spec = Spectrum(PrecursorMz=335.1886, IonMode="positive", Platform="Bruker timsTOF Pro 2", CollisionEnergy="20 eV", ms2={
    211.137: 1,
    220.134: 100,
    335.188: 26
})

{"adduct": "[M+H]+", "candidate_formulas": "C10H23FN10S (+0.4 ppm), C17H23FN4O2 (+2.5 ppm), C14H24F6N2 (-9.1 ppm); 32 CHNOPSFCl formulas within 10 ppm", "formula": "C17H23FN4O2", "precursor_ion": "C17H24FN4O2+", "fragments": "220.134 C13H18NO2+", "groups": "methoxy, tertiary amine, benzene ring, piperidine", "smiles": "COc1ccc(OC2CCN(Cc3ncnn3CCF)CC2)cc1"}
